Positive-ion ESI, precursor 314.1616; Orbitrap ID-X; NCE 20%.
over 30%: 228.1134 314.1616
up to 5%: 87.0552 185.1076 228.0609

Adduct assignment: [M+H]+
Neutral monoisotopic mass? 313.1539
Identify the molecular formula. C16H19N5O2
What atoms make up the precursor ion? C16H20N5O2+
Assign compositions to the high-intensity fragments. 228.1134 C13H14N3O+; 185.1076 C12H13N2+
Structure, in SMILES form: Cn1nccc1-c1ccc(CCNC(=O)N2CCNC2=O)cc1
